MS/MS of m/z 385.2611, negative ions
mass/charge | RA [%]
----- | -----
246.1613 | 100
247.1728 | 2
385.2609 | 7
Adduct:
[M-H]-
What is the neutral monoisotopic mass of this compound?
386.2682
Give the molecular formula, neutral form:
C22H34N4O2
Inferred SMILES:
CCc1ccccc1NC(=O)CN1CCN(C(=O)NC2CCC(C)CC2)CC1
Instrument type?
Bruker timsTOF Pro 2
Collision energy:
20 eV
Collision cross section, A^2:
204.8
